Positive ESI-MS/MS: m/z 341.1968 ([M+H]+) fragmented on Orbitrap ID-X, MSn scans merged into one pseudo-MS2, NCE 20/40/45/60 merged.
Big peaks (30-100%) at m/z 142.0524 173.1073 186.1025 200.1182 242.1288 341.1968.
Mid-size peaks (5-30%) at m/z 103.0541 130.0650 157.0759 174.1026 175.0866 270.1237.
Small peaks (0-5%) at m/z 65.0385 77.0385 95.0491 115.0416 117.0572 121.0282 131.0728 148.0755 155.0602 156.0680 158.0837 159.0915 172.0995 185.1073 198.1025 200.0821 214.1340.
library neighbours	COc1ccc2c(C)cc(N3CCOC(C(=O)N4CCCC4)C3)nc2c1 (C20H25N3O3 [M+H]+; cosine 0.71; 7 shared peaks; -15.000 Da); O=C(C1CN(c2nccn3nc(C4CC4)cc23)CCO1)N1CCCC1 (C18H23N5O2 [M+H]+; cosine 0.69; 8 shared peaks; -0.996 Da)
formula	C19H24N4O2
fragments	242.1288 C14H16N3O+, 200.1182 C12H14N3+, 186.1025 C11H12N3+, 174.1026 C10H12N3+, 142.0524 C9H6N2+
name	2,4-dimethyl-7-[2-(pyrrolidine-1-carbonyl)morpholin-4-yl]-1,8-naphthyridine
smiles	Cc1cc(C)c2ccc(N3CCOC(C(=O)N4CCCC4)C3)nc2n1
